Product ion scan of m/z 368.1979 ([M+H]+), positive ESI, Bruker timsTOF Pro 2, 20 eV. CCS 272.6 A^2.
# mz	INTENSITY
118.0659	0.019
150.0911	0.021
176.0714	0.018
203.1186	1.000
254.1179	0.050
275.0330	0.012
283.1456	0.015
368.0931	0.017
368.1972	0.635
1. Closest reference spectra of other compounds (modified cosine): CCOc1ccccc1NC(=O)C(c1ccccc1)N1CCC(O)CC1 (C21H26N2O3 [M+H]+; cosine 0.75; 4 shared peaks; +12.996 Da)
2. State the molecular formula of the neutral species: C21H25N3O3
3. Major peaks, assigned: 254.1179 C16H16NO2+; 203.1186 C12H15N2O+
4. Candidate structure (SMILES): CCOc1ccccc1NC(=O)C(c1ccccc1)N1CC(C)(C(N)=O)C1
5. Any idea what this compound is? 1-{[(2-ethoxyphenyl)carbamoyl](phenyl)methyl}-3-methylazetidine-3-carboxamide
